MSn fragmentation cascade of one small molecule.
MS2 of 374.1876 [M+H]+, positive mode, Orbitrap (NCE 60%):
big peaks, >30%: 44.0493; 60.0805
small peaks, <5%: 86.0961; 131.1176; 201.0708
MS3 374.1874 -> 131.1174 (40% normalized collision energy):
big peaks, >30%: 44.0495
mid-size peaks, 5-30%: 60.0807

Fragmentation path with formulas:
C20H25FN3O3+ -(C14H10FNO2)-> C6H15N2O+
formula: C20H24FN3O3
smiles: CCCNC(=O)C(C)NC(=O)NCc1cccc(Oc2ccccc2F)c1
